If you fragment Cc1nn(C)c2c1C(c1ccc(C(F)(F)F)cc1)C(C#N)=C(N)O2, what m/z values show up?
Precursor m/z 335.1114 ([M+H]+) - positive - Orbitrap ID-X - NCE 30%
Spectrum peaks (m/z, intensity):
Abundant [>30%]	269.090 [C13H12F3N2O+] / 270.098 [C13H13F3N2O+]
Less abundant [5-30%]	201.102 [C12H13N2O+] / 335.112 [C16H14F3N4O+]
Low abundance [<5%]	113.071 [C5H9N2O+] / 228.064 / 255.075 [C12H10F3N2O+]
